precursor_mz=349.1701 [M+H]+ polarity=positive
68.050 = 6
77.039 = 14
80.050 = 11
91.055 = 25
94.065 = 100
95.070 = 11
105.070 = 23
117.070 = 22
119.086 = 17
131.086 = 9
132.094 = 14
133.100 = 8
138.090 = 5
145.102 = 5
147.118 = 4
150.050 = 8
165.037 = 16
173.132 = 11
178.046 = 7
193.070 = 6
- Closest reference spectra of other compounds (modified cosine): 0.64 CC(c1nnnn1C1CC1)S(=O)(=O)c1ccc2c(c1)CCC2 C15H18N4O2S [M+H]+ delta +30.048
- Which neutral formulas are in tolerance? C13H27ClF2N2O4 (+0.2 ppm), C12H19F3N8O (-1.6 ppm), C17H24N4O2S (+2.4 ppm), C12H25ClN8S (+4.8 ppm), C10H25FN4O8 (-8.1 ppm); 55 CHNOPSFCl formulas within 10 ppm
- Composition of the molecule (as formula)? C17H24N4O2S
- Give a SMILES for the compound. S(=O)(=O)(c1cc(C(C)(C)C)ccc1C)C(C)c1nnnn1C1CC1
- Identified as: 5-[1-(5-tert-butyl-2-methylbenzenesulfonyl)ethyl]-1-cyclopropyl-1H-1,2,3,4-tetrazole
- MS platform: Bruker timsTOF Pro 2
- CE: 60 eV
- Collision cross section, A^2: 181.4
